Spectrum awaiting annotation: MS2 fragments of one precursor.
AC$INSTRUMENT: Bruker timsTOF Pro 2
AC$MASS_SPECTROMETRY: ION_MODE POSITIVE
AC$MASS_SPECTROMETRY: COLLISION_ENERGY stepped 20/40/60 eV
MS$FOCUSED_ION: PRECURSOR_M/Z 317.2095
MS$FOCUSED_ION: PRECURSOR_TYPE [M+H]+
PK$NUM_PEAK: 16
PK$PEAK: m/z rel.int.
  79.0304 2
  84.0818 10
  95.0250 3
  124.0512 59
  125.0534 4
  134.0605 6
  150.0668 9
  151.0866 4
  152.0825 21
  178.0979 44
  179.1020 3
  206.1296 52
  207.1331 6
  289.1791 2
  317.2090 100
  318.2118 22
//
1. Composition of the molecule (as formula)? C16H24N6O
2. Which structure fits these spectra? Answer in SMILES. CCOc1cc(N2CCC(n3cc(N(C)C)cn3)CC2)ncn1
